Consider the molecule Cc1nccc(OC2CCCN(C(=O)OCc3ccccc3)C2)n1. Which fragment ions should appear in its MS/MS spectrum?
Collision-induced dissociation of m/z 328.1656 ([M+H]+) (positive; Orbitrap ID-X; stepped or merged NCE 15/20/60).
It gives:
91.0540   100 (C7H7+) | 111.0552   4 (C5H7N2O+) | 174.1279   34 (C12H16N+) | 201.1026   7 | 218.1179   40 (C13H16NO2+) | 328.1661   3 (C18H22N3O3+)
